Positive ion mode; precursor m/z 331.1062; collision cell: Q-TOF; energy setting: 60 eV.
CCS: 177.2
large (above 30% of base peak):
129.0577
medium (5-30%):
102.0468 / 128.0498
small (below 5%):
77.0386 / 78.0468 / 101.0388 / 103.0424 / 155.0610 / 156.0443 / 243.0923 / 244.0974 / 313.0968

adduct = [M+H]+
formula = C18H13F3N2O
fragments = 129.0577 C9H7N+; 128.0498 C9H6N+
smiles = N(C(=O)c1ccc2ncccc2c1)c1cc(C(F)(F)F)ccc1C
